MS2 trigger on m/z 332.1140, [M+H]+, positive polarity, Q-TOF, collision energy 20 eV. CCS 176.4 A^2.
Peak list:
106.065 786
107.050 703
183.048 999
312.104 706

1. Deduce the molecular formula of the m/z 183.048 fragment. C9H11O2S+
2. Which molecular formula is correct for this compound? C15H19F2NO3S
3. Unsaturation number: 6
4. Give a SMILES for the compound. CCS(=O)(=O)c1ccc(CNC(=O)CC2CC(F)(F)C2)cc1
5. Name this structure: 2-(3,3-difluorocyclobutyl)-N-{[4-(ethanesulfonyl)phenyl]methyl}acetamide
